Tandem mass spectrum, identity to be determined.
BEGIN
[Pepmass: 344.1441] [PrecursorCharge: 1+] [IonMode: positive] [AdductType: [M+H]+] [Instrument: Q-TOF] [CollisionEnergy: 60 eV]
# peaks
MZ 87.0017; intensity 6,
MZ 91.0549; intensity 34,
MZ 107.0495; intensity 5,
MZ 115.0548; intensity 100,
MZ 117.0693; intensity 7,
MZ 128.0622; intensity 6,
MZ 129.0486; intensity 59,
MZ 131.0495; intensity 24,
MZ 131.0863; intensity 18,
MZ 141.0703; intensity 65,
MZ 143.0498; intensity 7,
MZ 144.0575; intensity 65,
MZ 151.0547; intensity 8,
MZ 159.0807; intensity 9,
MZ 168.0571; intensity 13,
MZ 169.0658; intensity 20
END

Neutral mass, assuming [M+H]+: 344.1441 - 1.0073 = 343.1368 Da.
Mass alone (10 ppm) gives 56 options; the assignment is C18H21N3O2S, error +4.0 ppm, RDBE 10.
Fragment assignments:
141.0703 C11H9+, loss of C7H13N3O2S
131.0495 C9H7O+, loss of C9H15N3OS
129.0486 C5H9N2S+, loss of C13H13NO2
115.0548 C9H7+, loss of C9H15N3O2S
91.0549 C7H7+, loss of C11H15N3O2S
Cleaved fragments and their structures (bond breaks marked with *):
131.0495 *C1(*)CCOc2ccccc21
129.0486 *c1nnc(C(C)C)s1
Result: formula C18H21N3O2S, SMILES CC(C)c1nnc(CNC(=O)C2CC23CCOc2ccccc23)s1
